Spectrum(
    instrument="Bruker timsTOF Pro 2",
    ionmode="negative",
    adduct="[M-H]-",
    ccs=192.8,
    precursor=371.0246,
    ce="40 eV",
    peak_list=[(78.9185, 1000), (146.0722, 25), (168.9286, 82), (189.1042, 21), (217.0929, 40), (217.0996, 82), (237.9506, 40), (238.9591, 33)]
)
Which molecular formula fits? C14H17BrN2O5. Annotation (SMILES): c12cc(C(=O)N(CCN(C)C)CC(=O)O)cc(Br)c1OCO2.
